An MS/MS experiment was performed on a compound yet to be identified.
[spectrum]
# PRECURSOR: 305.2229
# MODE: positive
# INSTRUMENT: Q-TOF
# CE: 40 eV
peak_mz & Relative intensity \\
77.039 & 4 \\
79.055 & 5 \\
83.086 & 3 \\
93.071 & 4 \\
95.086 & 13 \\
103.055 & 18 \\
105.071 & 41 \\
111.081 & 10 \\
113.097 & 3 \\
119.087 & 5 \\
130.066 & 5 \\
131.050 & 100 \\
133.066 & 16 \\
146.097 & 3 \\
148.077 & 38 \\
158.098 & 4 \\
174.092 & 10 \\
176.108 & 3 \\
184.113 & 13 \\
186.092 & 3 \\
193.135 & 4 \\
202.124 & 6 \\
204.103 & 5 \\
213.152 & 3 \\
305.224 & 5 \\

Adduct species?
[M+H]+
Neutral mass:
304.2151
Composition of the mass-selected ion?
C18H29N2O2+
For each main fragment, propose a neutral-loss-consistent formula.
148.077 C9H10NO+; 131.050 C9H7O+; 105.071 C8H9+
Fragment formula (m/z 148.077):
C9H10NO+
Which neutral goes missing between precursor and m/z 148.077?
C9H19NO
Q: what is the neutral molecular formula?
C18H28N2O2
IHD?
6
Which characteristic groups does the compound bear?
amide; tertiary amine; benzene ring
2D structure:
CN(C)CCc1ccc(C(=O)NC2CCOC(C)(C)C2)cc1
Known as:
4-[2-(dimethylamino)ethyl]-N-(2,2-dimethyloxan-4-yl)benzamide
